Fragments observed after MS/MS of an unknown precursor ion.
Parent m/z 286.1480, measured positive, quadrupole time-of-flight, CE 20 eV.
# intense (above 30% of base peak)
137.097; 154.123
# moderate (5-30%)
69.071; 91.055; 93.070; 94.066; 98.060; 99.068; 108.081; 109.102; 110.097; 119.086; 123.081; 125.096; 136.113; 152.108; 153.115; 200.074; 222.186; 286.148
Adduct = [M+H]+
Formula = C14H23NO3S
Smiles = O=S(=O)(CC1CCC1)N1CC2(CCCO2)C1C1CC1
